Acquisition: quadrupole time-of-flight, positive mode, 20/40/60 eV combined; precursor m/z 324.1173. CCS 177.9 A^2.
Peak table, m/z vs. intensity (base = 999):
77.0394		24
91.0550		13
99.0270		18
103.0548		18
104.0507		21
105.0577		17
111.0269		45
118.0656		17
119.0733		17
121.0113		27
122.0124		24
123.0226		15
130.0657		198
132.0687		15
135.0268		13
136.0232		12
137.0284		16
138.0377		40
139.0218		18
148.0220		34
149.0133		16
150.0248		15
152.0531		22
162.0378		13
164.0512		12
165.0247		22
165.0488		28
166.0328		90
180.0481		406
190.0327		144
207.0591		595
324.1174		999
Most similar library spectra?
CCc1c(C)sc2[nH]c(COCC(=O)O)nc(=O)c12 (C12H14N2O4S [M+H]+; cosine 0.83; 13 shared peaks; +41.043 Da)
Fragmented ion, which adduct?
[M+H]+
State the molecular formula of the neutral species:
C18H17N3OS
Which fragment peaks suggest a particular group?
130.0657 = indolylmethyl (quinolinium), 77.0394 = phenyl
Molecular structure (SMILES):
CCc1c(C)sc2nc(Cc3c[nH]c4ccccc34)[nH]c(=O)c12
